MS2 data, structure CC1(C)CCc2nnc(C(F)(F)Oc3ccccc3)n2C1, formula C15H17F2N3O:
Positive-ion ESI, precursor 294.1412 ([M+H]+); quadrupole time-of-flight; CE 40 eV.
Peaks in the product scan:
+++ over 30%: 274.136 218.073 200.099 178.098 77.039
++ 5 to 30%: 294.142 254.128 232.089 212.082 206.072 205.065 204.057 198.104 198.067 192.059 180.093 150.103 145.040 136.087 117.046
Ion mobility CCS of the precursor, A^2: 165.9
